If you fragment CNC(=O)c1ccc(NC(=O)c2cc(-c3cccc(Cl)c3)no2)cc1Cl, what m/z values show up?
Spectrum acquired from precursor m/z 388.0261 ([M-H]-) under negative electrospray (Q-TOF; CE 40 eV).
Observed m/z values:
126.009 / 3 | 150.011 / 19 | 151.990 / 100 | 156.032 / 14 | 178.006 / 4 | 207.033 / 95 | 209.009 / 3
